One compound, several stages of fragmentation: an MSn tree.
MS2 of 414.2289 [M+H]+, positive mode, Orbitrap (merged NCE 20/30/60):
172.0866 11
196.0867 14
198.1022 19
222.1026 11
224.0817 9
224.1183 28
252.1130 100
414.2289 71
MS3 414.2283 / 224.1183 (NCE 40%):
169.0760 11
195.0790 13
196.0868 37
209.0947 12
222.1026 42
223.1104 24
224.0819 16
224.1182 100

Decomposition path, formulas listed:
C25H28N5O+, minus C11H14N2O gives C14H14N3+
What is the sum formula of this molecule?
C25H27N5O
Q: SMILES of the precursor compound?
c1cnc(-c2cccc(C(=O)N3CCN(c4ccccc4)CC3)c2)c(N2CCCC2)n1
What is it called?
2-[3-(4-PHENYLPIPERAZINE-1-CARBONYL)PHENYL]-3-(PYRROLIDIN-1-YL)PYRAZINE
